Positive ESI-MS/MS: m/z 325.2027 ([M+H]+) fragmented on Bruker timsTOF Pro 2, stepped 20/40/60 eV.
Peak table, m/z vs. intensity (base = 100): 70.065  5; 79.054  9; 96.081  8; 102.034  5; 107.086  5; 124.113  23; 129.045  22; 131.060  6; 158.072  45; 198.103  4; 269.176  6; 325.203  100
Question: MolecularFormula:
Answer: C19H24N4O
Question: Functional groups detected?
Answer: amide; aniline nitrogen; benzene ring; pyrrolidine
Question: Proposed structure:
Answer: CCC(=O)N1CCCC1C1CCCN1c1cnc2ccccc2n1
